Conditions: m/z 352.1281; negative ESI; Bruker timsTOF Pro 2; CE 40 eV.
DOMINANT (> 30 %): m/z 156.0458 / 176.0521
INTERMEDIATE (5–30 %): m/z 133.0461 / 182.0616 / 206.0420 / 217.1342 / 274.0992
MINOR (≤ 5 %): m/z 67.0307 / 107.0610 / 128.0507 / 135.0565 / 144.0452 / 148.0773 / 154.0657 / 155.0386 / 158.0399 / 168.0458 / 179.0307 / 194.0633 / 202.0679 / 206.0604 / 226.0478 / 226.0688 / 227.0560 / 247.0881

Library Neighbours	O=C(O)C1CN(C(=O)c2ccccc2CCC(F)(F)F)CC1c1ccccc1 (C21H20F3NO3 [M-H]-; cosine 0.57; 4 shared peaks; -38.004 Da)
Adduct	[M-H]-
Candidate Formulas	C17H18F3N3O2 (+0.8 ppm), C16H29Cl2NOS (+1.9 ppm), C12H25ClN5O3P (-8.4 ppm); 66 CHNOPSFCl formulas within 10 ppm
Formula	C17H18F3N3O2
Fragments	206.0420 C11H6F2NO-; 182.0616 C12H8NO-; 176.0521 C10H7FNO-; 156.0458 C10H6NO-; 133.0461 C9H6F-
Smiles	O=C(NC1CC(O)C1n1cccn1)c1ccccc1CCC(F)(F)F
